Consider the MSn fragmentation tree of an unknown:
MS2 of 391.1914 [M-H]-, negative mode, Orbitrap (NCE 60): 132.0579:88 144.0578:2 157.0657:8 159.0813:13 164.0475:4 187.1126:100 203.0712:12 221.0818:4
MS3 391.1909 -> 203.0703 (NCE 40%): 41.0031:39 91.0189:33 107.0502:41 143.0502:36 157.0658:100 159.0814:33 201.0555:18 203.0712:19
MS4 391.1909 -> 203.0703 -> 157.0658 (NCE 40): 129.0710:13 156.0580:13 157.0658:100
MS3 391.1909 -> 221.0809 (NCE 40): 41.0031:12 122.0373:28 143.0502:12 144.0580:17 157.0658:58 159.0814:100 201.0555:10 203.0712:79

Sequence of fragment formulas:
C25H27O4- -(C13H16O)-> C12H11O3- -(CH2O2)-> C11H9O-
formula	C25H28O4
class	Phenylpropanoids and polyketides / Flavonoids
np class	Shikimates and Phenylpropanoids / Flavonoids / Flavanones
smiles	CC(C)=CCc1cc(C2CC(=O)c3ccc(O)c(CC=C(C)C)c3O2)ccc1O
name	Glabrol
